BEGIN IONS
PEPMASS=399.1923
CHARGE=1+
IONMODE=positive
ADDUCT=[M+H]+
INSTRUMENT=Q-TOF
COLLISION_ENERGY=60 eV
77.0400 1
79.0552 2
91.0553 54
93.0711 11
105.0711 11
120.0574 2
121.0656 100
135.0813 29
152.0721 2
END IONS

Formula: C22H26N2O5
Smiles: CCN(CC(=O)Nc1ccc2c(c1)OCCO2)C(=O)CCc1ccccc1OC
Name: N-{[(2,3-dihydro-1,4-benzodioxin-6-yl)carbamoyl]methyl}-N-ethyl-3-(2-methoxyphenyl)propanamide
